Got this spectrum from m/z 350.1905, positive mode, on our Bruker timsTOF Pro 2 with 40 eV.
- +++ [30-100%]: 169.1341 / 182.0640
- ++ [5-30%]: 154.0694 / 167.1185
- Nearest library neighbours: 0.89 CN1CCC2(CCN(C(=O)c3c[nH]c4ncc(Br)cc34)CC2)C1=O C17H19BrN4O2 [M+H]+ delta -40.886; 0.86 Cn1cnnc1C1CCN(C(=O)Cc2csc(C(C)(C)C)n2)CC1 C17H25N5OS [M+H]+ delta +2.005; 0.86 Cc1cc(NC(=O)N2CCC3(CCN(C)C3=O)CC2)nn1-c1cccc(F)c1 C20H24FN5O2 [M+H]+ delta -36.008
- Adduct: [M+H]+
- Formula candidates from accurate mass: C15H28FN3O3S (-0.9 ppm), C18H27N3O2S (+2.4 ppm), C17H29ClFNO3 (+3.5 ppm), C12H27ClF3N5O (-6.9 ppm), C19H28NO3P (+7.3 ppm); 38 CHNOPSFCl formulas within 10 ppm
- Formula: C18H27N3O2S
- Interpreted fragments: 182.0640 C9H12NOS+; 169.1341 C9H17N2O+; 167.1185 C9H15N2O+; 154.0694 C8H12NS+
- Annotated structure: Cc1sc(CC(=O)N2CCC3(CCN(C)C3=O)CC2)nc1C(C)C
